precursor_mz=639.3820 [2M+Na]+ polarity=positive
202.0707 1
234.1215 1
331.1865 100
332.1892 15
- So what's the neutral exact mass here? 308.1961
- Assigned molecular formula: C14H24N6O2
- From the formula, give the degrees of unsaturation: 6
- Which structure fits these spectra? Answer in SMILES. CCC1CN(C(=O)NCc2nnnn2CC2CC2)CCCO1
- Instrument: Bruker timsTOF Pro 2
- Energy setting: 20/40/60 eV combined
- CCS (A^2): 243.9
